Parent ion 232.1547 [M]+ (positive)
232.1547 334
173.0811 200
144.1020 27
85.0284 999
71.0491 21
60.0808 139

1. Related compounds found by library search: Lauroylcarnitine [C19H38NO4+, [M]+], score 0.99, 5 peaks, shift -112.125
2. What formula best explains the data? C11H22NO4+
3. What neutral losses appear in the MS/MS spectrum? C3H9N (trimethylamine) to 173.0811
4. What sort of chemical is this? Lipids and lipid-like molecules > Fatty Acyls > Fatty acid esters
5. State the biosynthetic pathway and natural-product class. Fatty acids / Fatty esters / Fatty acyl carnitines
6. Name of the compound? O-Butanoylcarnitine
7. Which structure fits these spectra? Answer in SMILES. CCCC(=O)OC(CC(=O)O)C[N+](C)(C)C
8. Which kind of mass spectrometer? Orbitrap ID-X
9. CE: 20% (normalized)
